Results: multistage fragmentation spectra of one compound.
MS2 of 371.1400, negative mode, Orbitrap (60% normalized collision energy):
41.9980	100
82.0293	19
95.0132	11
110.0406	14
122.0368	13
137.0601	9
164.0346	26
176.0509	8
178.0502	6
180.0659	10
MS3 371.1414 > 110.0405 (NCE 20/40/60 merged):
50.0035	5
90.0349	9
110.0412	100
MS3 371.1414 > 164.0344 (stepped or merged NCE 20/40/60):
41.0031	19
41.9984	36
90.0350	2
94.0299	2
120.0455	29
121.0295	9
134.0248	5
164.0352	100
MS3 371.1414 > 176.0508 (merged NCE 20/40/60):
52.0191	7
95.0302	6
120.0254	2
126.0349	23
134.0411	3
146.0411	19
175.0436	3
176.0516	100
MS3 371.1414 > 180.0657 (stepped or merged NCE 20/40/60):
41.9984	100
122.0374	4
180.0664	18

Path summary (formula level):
C20H20FN2O4- -(C14H15NO4)-> C6H5FN-
C20H20FN2O4- -(C12H14FNO)-> C8H6NO3-
C20H20FN2O4- -(C11H10FNO)-> C9H10NO3-
{"adduct": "[M-H]-", "formula": "C20H21FN2O4", "smiles": "COc1cc(OC)cc(C(=O)NCC2CC(=O)N(c3ccc(F)cc3)C2)c1"}
